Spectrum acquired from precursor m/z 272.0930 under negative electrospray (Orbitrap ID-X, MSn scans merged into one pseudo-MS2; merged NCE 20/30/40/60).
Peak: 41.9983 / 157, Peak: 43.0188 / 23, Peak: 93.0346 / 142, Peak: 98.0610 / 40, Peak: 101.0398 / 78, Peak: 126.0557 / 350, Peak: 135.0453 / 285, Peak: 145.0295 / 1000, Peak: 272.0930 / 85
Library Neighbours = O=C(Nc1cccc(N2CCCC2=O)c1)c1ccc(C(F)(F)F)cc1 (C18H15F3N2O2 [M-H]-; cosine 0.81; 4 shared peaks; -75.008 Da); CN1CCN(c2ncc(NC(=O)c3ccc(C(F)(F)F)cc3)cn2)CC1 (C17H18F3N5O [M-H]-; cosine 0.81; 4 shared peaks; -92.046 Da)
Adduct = [M-H]-
Formula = C15H15NO4
Rdbe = 9
Groups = amide; alcohol; benzene ring
Smiles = O=C(NCC1(O)CCC1)c1cc(=O)c2ccccc2o1
